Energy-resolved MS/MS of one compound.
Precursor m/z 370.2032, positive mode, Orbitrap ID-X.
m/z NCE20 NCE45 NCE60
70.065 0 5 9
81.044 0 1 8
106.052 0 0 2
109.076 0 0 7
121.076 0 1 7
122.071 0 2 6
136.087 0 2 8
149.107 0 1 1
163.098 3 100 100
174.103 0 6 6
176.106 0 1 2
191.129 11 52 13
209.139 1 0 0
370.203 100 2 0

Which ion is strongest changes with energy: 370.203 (C20H25FN5O+) at the low end, 163.098 (C8H11N4+) at the high end.
adduct: [M+H]+
fragments: 191.129 C10H15N4+; 163.098 C8H11N4+
formula: C20H24FN5O
smiles: Cc1nc(C(=O)N2CCCc3cc(F)ccc32)nc(N2CCC(N)C2)c1C
